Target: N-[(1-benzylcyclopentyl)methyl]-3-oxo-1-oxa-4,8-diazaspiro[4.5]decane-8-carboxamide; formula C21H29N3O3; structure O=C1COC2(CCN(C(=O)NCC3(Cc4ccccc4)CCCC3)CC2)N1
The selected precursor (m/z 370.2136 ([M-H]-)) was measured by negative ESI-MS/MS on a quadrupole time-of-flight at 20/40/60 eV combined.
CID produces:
质荷比, 相对强度 %
68.0510, 3
96.0457, 19
97.0774, 8
108.0452, 4
126.0566, 17
155.0828, 100
370.2146, 15
